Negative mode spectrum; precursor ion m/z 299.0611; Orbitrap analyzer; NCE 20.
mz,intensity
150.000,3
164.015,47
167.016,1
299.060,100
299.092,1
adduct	[M-H]-
candidate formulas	C12H6F2N8 (+0.1 ppm), C8H11F3N4O5 (+0.7 ppm), C14H12N4O2S (+0.9 ppm), C10H15ClF2N2O4 (-1.5 ppm), C10H17FO7S (+1.6 ppm); 24 CHNOPSFCl formulas within 5 ppm
formula	C14H12N4O2S
groups	ketone; methoxy; thioether; benzene ring; imidazole; pyrimidine
smiles	COc1ccc(C(=O)CSc2ncnc3nc[nH]c23)cc1
